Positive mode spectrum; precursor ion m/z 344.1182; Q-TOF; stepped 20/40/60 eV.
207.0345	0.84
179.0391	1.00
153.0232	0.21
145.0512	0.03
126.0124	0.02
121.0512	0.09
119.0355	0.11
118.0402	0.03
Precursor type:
[M+H]+
Determine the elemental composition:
C16H17N5O2S
Detected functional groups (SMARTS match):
amide; thioether; benzene ring; imidazole; pyrimidine
Putative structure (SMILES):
CCOc1ccccc1NC(=O)C(C)Sc1ncnc2[nH]cnc12
